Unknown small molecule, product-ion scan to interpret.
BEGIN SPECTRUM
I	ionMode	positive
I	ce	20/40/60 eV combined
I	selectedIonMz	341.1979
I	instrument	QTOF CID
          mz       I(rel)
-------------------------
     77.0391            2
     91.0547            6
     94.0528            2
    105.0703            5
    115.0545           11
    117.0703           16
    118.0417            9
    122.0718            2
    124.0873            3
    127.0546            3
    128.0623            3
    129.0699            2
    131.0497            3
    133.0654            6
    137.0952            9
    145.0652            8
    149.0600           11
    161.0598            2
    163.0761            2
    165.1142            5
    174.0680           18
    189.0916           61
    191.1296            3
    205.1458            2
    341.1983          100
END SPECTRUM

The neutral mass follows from [M+H]+ as 341.1979 - 1.0073 = 340.1906 Da.
Tolerance 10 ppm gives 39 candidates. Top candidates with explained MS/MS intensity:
C16H25FN4O3 -1.3 ppm, 99%
C19H24N4O2 +2.1 ppm, 100%
C17H29N2O3P -2.8 ppm, 86%
C16H28N4O2S -7.9 ppm, 99%
Candidate C19H24N4O2 preferred (+2.1 ppm, RDBE 10); candidates such as C16H25FN4O3 achieve the same coverage only with more heteroatom kinds.
Annotated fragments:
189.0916 C12H13O2+, loss of C7H12N4
149.0600 C9H9O2+, loss of C10H16N4
145.0652 C10H9O+, loss of C9H16N4O
137.0952 C9H13O+, loss of C10H12N4O
118.0417 C6H4N3+, loss of C13H21NO2
117.0703 C9H9+, loss of C10H16N4O2
115.0545 C9H7+, loss of C10H18N4O2
Fragmentation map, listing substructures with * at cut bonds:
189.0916 *CCCC(*)c1cccc2c1OCCO2
149.0600 *C(*)c1cccc2c1OCCO2
We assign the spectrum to 4-{[2-(2,3-dihydro-1,4-benzodioxin-5-yl)pyrrolidin-1-yl]methyl}-N,N-dimethylpyrimidin-2-amine, formula C19H24N4O2, SMILES CN(C)c1nccc(CN2CCCC2c2cccc3c2OCCO3)n1.
